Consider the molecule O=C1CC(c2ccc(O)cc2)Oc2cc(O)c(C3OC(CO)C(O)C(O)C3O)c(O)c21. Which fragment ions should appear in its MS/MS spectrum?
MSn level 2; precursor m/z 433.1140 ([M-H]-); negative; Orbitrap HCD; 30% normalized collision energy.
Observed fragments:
193.014 (9), 223.024 (2), 271.060 (8), 313.070 (100), 343.080 (27)
